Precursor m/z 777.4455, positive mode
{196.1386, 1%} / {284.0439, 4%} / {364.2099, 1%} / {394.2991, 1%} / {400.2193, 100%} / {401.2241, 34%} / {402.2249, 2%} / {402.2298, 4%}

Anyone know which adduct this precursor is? [2M+Na]+. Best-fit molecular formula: C18H30F3N3O2. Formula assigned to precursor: C36H60F6N6NaO4+. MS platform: Bruker timsTOF Pro 2. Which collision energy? 40 eV. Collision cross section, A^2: 260.3.
